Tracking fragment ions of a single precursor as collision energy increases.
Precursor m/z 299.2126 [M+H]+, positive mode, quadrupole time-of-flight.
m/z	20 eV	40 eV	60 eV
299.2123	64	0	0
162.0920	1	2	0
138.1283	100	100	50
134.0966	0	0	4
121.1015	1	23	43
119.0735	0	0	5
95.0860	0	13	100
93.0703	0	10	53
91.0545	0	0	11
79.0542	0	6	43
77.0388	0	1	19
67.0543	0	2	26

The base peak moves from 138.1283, C9H16N+, at the lowest energy to 95.0860, C7H11+, at the highest.
Main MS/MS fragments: 138.1283 C9H16N+, 121.1015 C9H13+, 95.0860 C7H11+, 93.0703 C7H9+, 91.0545 C7H7+, 79.0542 C6H7+, 77.0388 C6H5+, 67.0543 C5H7+
Neutral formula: C19H26N2O
Structure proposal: Cc1cccc2c1CCN2C(=O)C1CCC2CCCCC2N1
